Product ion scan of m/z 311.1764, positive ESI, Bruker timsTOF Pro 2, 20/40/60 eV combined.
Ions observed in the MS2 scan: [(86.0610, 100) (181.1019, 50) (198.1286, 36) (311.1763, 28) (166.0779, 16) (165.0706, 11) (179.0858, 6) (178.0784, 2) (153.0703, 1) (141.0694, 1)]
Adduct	[M+H]+
Neutral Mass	310.1681
Formula	C19H22N2O2
Groups	amide; secondary amine; benzene ring; morpholine
Smiles	O=C(NCCc1ccc(-c2ccccc2)cc1)C1COCCN1
